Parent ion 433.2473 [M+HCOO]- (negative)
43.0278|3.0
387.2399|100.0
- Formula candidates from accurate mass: C18H33FN4O4 (+1.3 ppm), C21H32N4O3 (+4.3 ppm), C18H36N4O3S (-4.4 ppm); 14 CHNOPSFCl formulas within 5 ppm
- Give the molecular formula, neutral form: C21H32N4O3
- Can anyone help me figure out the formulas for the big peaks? 387.2399 C21H31N4O3-
- Proposed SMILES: CC(C)(C)C(=O)Nc1ccc(C(=O)NCCNC(=O)NC2CCCCC2)cc1
- Which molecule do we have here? N-(2-(3-cyclohexylureido)ethyl)-4-pivalamidobenzamide
- Instrument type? Orbitrap ID-X
- CE: NCE 15%
